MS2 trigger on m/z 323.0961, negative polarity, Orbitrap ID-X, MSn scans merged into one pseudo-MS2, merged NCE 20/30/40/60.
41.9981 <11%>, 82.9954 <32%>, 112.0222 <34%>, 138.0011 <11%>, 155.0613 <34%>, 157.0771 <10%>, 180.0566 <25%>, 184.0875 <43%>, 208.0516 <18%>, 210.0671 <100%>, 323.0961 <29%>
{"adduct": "[M-H]-", "candidate_formulas": "C10H13FN10S (+1.3 ppm), C17H16N4OS (-3.4 ppm), C18H22Cl2O (-4.3 ppm); 33 CHNOPSFCl formulas within 5 ppm", "formula": "C17H16N4OS", "fragments": "210.0671 C12H8N3O-; 184.0875 C11H10N3-; 155.0613 C10H7N2-", "rdbe": "12", "smiles": "O=C(NCc1cccs1)NCc1cccnc1-c1cccnc1"}
